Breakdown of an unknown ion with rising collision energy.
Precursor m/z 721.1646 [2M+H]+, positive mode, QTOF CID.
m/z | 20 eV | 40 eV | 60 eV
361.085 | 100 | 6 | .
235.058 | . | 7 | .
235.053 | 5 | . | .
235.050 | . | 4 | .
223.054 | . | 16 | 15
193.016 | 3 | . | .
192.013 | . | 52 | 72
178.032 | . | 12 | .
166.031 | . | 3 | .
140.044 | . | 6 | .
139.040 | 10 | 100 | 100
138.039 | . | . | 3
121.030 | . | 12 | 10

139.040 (C7H7O3+) becomes the base peak at high energy, while 361.085 (C17H17N2O5S+) holds that role at low energy.
FRAGMENTS: 361.085 C17H17N2O5S+, 223.054 C10H11N2O2S+, 192.013 C9H6NO2S+, 178.032 C9H8NOS+, 139.040 C7H7O3+
FORMULA: C17H16N2O5S
SMILES: Cc1oc(CN(C)C(=O)c2ccc3c(c2)NC(=O)CS3)cc1C(=O)O
